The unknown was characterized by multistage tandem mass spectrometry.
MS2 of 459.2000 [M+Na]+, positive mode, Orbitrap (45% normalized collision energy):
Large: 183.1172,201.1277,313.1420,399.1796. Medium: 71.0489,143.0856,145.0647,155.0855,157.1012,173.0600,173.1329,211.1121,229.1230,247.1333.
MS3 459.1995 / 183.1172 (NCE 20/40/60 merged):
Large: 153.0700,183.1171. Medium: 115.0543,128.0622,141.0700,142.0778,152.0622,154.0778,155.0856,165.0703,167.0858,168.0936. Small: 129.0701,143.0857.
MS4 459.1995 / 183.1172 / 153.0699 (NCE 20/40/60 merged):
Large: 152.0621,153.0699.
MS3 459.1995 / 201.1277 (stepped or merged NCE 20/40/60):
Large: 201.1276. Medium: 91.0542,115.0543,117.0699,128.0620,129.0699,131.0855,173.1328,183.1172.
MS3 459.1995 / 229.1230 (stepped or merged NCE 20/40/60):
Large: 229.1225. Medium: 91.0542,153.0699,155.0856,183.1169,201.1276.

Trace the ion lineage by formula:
C23H32NaO8+, minus C8H15NaO6 gives C15H17O2+
State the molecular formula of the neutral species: C23H32O8. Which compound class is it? Terpene lactones. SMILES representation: C=C1C(=O)OC2CC(COC(=O)C(C)C)=C(C(C)CCCOC(C)=O)C(OC(C)=O)C12. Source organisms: Eriophyllum lanatum.
